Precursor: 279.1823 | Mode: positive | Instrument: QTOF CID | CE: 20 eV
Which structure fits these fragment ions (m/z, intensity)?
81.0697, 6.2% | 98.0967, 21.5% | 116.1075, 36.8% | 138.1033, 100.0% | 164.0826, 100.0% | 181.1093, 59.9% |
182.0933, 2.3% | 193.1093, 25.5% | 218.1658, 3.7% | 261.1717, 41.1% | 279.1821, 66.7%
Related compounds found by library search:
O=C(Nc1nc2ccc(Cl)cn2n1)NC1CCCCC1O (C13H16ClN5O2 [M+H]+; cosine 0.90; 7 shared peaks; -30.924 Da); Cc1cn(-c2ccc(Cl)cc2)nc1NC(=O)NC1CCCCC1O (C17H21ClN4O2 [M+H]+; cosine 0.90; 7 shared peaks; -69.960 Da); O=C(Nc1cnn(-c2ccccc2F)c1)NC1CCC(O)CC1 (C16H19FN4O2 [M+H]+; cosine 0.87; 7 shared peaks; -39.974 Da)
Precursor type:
[M+H]+
Elemental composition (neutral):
C14H22N4O2
Assign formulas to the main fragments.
261.1717 C14H21N4O+; 193.1093 C9H13N4O+; 181.1093 C8H13N4O+; 164.0826 C8H10N3O+; 138.1033 C7H12N3+; 116.1075 C6H14NO+; 98.0967 C6H12N+; 81.0697 C6H9+
Please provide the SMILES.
Cn1nc(NC(=O)NCC2CCCC2O)cc1C1CC1
Assigned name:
3-(5-cyclopropyl-1-methyl-1H-pyrazol-3-yl)-1-{[(1S,2R)-2-hydroxycyclopentyl]methyl}urea
